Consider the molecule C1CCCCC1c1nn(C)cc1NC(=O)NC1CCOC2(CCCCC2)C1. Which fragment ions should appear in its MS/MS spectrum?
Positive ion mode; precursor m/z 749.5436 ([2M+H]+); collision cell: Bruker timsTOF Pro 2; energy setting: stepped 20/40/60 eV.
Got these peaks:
Large [> 30 %]: 375.2757 [C21H35N4O2+]
Medium [5–30 %]: 206.1297 [C11H16N3O+]
Small [≤ 5 %]: 223.1568 [C11H19N4O+]
CCS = 292.3
